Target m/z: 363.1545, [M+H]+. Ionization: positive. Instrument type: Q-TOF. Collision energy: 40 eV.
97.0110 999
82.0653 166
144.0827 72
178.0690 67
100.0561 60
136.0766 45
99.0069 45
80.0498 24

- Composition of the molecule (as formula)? C19H23FN2O2S
- Product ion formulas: 144.0827 C7H11FNO+; 97.0110 C5H5S+; 82.0653 C5H8N+
- Substructure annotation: amide; methoxy; secondary amine; benzene ring; piperidine; thiophene
- Output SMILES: COc1ccc(N(Cc2cccs2)C(=O)CC2CCNCC2F)cc1
- Identify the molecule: 2-(3-fluoropiperidin-4-yl)-N-(4-methoxyphenyl)-N-[(thiophen-2-yl)methyl]acetamide
